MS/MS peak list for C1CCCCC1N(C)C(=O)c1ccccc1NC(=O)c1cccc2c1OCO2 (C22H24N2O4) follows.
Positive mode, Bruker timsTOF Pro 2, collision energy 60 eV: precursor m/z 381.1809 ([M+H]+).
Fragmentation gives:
+++ (> 30 %) at m/z 146.0238 [C8H4NO2+], 149.0236 [C8H5O3+].
++ (5–30 %) at m/z 90.0340 [C6H4N+], 121.0287 [C7H5O2+].
+ (≤ 5 %) at m/z 65.0388 [C5H5+], 83.0855 [C6H11+], 268.0606 [C15H10NO4+].
CCS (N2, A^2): 191.8
